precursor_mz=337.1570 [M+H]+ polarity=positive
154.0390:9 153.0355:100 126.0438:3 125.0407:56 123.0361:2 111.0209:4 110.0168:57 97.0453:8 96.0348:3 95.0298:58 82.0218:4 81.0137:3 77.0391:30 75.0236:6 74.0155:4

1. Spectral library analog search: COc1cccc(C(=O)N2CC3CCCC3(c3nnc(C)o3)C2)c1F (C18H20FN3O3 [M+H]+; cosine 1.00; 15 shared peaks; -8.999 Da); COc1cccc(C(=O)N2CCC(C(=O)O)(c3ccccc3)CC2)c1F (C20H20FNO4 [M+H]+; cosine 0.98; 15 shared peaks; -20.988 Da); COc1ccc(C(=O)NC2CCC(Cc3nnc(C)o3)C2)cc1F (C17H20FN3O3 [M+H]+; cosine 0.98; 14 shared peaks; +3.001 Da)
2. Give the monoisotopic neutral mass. 336.1485
3. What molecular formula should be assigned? C17H21FN2O4
4. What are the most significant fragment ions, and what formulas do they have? 153.0355 C8H6FO2+, 125.0407 C7H6FO+, 110.0168 C6H3FO+, 95.0298 C6H4F+, 77.0391 C6H5+
5. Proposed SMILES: COc1cccc(C(=O)N2CCC3OCCN(C(C)=O)C3C2)c1F
6. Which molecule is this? 1-[6-(2-fluoro-3-methoxybenzoyl)-octahydro-2H-pyrido[4,3-b][1,4]oxazin-4-yl]ethan-1-one
7. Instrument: Bruker timsTOF Pro 2
8. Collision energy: 60 eV
9. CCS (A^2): 173.5
